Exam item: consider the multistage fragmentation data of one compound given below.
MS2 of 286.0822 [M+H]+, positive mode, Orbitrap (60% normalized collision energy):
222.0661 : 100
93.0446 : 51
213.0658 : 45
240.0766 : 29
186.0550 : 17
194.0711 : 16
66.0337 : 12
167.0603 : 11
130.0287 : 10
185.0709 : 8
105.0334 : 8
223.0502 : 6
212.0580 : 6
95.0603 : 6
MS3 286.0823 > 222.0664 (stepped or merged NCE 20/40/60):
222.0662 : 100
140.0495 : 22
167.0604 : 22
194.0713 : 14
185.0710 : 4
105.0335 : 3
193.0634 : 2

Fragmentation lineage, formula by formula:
C14H12N3O4+ -(CH4O3)-> C13H8N3O+
1. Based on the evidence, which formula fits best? C14H11N3O4
2. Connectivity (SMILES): O=C(O)C(Cc1cnc[nH]1)N1C(=O)c2ccccc2C1=O
3. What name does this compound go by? phathalic-anhydride L-histidine
